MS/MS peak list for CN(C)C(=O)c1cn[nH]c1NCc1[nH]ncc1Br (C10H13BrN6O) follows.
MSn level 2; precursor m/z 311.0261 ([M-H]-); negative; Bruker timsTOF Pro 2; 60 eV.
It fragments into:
| mz | Relative intensity |
| ---: | ---: |
| 153.079 | 100 |
| 121.028 | 33 |
| 117.929 | 80 |
| 108.030 | 19 |
| 108.020 | 90 |
| 108.017 | 81 |
| 92.024 | 47 |
| 78.921 | 38 |
| 65.997 | 11 |
